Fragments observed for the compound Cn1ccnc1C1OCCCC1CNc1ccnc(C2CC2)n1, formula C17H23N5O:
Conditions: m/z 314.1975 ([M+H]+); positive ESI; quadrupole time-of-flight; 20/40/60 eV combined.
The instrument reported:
tall (above 30% of base peak): [314.1981 179.1186 167.1187 148.0878]
medium (5-30%): [122.0843 121.0767 119.0610 111.0561 95.0611 83.0605]
short (below 5%): [297.1716 247.1552 151.0873 134.0829 107.0612 97.0671 96.0685 81.0452]
